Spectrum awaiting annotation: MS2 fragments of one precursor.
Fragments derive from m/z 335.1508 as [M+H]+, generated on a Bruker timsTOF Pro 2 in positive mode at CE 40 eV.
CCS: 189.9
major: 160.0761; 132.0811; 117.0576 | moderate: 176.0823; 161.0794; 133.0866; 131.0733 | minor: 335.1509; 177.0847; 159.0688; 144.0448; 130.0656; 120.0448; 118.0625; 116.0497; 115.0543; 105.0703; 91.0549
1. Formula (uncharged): C19H18N4O2
2. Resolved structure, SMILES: C(=O)(Oc1ccc(-c2ncn(C)n2)cc1)c1ccc(C)nc1C1CC1
